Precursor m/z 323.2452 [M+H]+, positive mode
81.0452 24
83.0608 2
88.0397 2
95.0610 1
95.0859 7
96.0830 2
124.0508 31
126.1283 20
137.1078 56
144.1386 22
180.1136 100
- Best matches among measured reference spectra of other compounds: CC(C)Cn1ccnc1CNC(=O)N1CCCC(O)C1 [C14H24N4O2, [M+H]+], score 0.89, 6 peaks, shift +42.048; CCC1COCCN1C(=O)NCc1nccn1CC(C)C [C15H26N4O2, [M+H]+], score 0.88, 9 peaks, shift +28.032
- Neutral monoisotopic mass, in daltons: 322.2369
- Possible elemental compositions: C14H31FN4O3 (-0.3 ppm), C16H35ClN2O2 (-2.4 ppm), C17H30N4O2 (+3.3 ppm); 11 CHNOPSFCl formulas within 10 ppm
- Predicted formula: C17H30N4O2
- Can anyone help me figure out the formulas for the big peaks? 180.1136 C9H14N3O+; 137.1078 C8H13N2+; 124.0508 C5H6N3O+
- Double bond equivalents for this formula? 5
- Inferred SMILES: CC(C)Cn1ccnc1CNC(=O)N(C)CC1CCCCC1O
- Instrument: Bruker timsTOF Pro 2
- Energy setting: 40 eV
